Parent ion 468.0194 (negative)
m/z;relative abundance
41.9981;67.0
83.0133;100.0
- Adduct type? [M-H]-
- Anyone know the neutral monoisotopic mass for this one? 469.0266
- Composition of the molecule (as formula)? C19H17Cl2N3O5S
- State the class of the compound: Amino acids, peptides, and analogues
- Top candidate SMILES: Cc1onc(-c2c(Cl)cccc2Cl)c1C(=O)NC1C(=O)N2C1SC(C)(C)C2C(=O)O
- Compound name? dicloxacillin
- Which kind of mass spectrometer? Orbitrap ID-X
- Collision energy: NCE 60
